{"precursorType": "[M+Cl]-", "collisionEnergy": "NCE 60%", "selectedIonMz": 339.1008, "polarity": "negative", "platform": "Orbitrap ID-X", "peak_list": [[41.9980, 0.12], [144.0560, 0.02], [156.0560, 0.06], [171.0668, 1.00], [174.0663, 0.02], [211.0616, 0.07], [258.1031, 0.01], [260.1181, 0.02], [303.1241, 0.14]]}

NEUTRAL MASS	304.1324
PRECURSOR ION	C18H16ClN4O-
FRAGMENTS	303.1241 C18H15N4O-, 211.0616 C11H7N4O-, 171.0668 C9H7N4-, 156.0560 C9H6N3-, 41.9980 CNO-
NEUTRAL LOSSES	ClH (hydrogen chloride) to 303.1241
DIAGNOSTIC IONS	41.9980 = cyanate
FORMULA	C18H16N4O
RDBE	13
GROUPS	amide; benzene ring; pyridine; pyrimidine
NAME	3-PHENYL-N-[2-(PYRIDIN-3-YL)PYRIMIDIN-5-YL]PROPANAMIDE
SMILES	O=C(CCc1ccccc1)Nc1cnc(-c2cccnc2)nc1
